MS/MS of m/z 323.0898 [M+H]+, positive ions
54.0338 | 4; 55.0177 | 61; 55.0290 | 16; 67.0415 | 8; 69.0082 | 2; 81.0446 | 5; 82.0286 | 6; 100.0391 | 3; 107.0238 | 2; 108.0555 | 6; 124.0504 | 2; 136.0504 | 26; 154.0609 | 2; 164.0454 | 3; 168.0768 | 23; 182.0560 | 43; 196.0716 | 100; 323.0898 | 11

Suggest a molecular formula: C14H15ClN4O3
Functional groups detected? amide, methoxy, benzene ring, pyrimidine, aryl chloride
Which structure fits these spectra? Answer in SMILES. COCc1cc(=O)n(CC(=O)Nc2ccc(Cl)cc2)c(N)n1
Identified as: 2-[2-AMINO-4-(METHOXYMETHYL)-6-OXO-1,6-DIHYDROPYRIMIDIN-1-YL]-N-(4-CHLOROPHENYL)ACETAMIDE
Instrument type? Orbitrap ID-X, MSn scans merged into one pseudo-MS2
Collision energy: merged NCE 20/30/40/60
